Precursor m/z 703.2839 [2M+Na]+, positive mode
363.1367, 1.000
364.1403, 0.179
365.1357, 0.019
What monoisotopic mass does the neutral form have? 340.1470
Formula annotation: C17H20N6S
Formula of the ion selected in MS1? C34H40N12NaS2+
Instrument: Bruker timsTOF Pro 2
Collision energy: 20 eV
CCS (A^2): 249.0
